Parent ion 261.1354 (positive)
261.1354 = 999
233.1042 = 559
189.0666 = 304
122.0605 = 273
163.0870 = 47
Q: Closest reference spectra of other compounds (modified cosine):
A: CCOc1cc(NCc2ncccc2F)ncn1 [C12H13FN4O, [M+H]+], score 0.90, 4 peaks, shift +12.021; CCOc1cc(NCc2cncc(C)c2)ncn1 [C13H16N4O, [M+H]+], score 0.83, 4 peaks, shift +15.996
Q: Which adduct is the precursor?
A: [M+H]+
Q: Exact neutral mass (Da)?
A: 260.1273
Q: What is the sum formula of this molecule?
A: C13H16N4O2
Q: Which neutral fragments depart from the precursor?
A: C2H4 (ethylene) to 233.1042
Q: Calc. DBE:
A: 8
Q: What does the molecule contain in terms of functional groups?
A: methoxy, pyridine, pyrimidine
Q: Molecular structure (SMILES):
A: N(Cc1cccc(OC)n1)c1cc(OCC)ncn1
Q: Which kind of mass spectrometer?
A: Bruker timsTOF Pro 2
Q: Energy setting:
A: 20 eV
Q: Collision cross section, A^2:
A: 159.9
